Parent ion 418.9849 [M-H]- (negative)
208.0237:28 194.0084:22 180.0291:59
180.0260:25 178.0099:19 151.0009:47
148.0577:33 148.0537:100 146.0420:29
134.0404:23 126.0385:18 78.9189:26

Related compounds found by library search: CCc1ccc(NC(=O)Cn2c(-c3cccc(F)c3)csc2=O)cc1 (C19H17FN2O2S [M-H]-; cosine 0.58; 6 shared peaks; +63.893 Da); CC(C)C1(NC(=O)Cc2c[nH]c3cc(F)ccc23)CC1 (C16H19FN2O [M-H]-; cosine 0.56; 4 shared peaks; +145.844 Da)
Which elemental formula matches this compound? C18H14BrFN2O2S
Indicative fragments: 78.9189 = bromide
Elucidated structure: c1cc(Br)c(C)cc1NC(=O)Cn1c(-c2ccc(F)cc2)csc1=O
Instrument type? Bruker timsTOF Pro 2
Energy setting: 40 eV
CCS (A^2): 191.4
